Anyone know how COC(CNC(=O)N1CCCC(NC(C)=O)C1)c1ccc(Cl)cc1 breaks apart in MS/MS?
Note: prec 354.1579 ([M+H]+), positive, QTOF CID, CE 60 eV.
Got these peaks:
strong (>30%): 84.082 127.087
medium (5-30%): 82.066 100.076 126.092 169.097
weak (<5%): 67.055 84.045 98.060 99.092 110.061 117.057
CCS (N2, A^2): 178.8
